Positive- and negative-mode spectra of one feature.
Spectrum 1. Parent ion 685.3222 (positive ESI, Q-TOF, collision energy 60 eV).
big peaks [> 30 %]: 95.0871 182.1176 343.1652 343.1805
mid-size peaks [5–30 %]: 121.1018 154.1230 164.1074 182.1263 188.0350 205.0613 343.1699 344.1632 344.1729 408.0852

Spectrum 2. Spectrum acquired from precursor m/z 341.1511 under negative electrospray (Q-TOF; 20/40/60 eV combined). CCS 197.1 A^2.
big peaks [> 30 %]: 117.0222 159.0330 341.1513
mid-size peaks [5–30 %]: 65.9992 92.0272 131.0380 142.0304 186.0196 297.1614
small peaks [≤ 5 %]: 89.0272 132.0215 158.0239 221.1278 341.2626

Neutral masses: 342.1575 from 685.3222 as [2M+H]+; 342.1584 from 341.1511 as [M-H]-.
{"formula": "C19H22N2O4", "fragments": "from the [M-H]- precursor, 297.1614 C18H21N2O2-; 186.0196 C10H4NO3-; 159.0330 C9H5NO2-; 131.0380 C8H5NO-; 92.0272 C6H4O-", "smiles": "O=C(c1cc(-c2cccc(O)c2)on1)N1CCC(C2CCOC2)CC1"}
